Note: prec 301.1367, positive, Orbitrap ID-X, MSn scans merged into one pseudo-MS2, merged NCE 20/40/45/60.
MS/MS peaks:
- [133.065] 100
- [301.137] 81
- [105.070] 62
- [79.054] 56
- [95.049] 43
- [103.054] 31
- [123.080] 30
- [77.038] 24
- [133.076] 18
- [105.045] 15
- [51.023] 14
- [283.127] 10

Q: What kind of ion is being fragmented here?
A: [M+H]+
Q: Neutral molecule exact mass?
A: 300.1296
Q: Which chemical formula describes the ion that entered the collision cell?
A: C17H21N2OS+
Q: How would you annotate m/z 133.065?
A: C9H9O+
Q: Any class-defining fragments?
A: 77.038 = phenyl
Q: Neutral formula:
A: C17H20N2OS
Q: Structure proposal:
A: Cc1cc(C)cc(C(=O)Nc2nc3c(s2)CC(C)CC3)c1
